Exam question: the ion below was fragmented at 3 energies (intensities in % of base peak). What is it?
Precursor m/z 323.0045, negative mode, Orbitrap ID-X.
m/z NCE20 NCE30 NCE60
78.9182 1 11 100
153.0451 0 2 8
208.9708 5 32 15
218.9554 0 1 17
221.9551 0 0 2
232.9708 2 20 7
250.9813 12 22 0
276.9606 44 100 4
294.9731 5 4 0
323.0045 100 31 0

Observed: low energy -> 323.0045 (C13H12BrN2O3-) base peak; high energy -> 78.9182 (Br-) base peak.
{"adduct": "[M-H]-", "fragments": "276.9606 C11H6BrN2O2-, 250.9813 C10H8BrN2O-, 232.9708 C10H6BrN2-, 218.9554 C9H4BrN2-, 208.9708 C8H6BrN2-, 78.9182 Br-", "formula": "C13H13BrN2O3", "smiles": "C(C)(=O)Nc1c(C(=O)OCC)[nH]c2ccc(Br)cc12", "name": "ethyl 3-(acetylamino)-5-bromo-1H-indole-2-carboxylate"}
